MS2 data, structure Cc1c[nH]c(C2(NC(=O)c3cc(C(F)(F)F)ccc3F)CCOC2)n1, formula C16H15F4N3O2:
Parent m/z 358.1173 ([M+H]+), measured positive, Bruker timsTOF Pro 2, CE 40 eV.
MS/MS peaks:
83.061   0.03 [C4H7N2+] / 95.061   0.07 [C5H7N2+] / 109.076   0.13 [C6H9N2+] / 121.076   0.09 [C7H9N2+] / 122.084   0.09 [C7H10N2+] / 123.056   0.31 [C6H7N2O+] / 123.092   0.59 [C7H11N2+] / 133.076   0.06 [C8H9N2+] / 151.087   1.00 [C8H11N2O+] / 191.012   0.12 [C8H3F4O+] / 208.038   0.04 [C8H6F4NO+]
